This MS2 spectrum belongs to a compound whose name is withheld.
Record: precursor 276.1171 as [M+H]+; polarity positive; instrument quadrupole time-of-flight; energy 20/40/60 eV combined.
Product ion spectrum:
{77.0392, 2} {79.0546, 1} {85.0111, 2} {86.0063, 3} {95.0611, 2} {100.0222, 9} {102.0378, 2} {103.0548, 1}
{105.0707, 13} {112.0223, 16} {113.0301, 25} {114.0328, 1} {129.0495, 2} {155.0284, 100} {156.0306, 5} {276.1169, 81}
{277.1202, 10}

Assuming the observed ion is [M+H]+, M is 276.1171 - 1.0073 = 275.1098 Da.
At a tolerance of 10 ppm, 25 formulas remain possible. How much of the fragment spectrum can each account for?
C10H20ClF2NO3 -0.6 ppm, 52%
C11H18FN3O2S -2.0 ppm, 91%
C14H17N3OS +2.1 ppm, 91%
C13H19ClFNO2 +3.6 ppm, 60%
C7H14FN9S +7.8 ppm, 39%
Candidate C14H17N3OS preferred (+2.1 ppm, RDBE 8); candidates such as C11H18FN3O2S achieve the same coverage only with more heteroatom kinds.
Annotated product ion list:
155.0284 C6H7N2OS+, loss of C8H11N
113.0301 C5H7NS+, loss of C9H11N2O
112.0223 C5H6NS+, loss of C9H12N2O
105.0707 C8H9+, loss of C6H9N3OS
100.0222 C4H6NS+, loss of C10H12N2O
It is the C14H17N3OS compound drawn as Cc1ccc(CNC(=O)NCc2scnc2C)cc1.
